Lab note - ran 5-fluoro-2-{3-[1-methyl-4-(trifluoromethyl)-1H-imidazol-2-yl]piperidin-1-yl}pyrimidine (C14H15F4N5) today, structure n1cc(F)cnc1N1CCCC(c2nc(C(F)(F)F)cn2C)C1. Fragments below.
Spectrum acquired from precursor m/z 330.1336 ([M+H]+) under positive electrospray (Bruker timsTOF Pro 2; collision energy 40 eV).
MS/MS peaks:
over 30%: 217.096, 166.079, 203.080, 140.063, 290.122, 180.094. 5 to 30%: 330.135, 270.116, 126.047, 328.119, 197.090, 177.069, 163.049, 310.129, 202.072, 205.096.
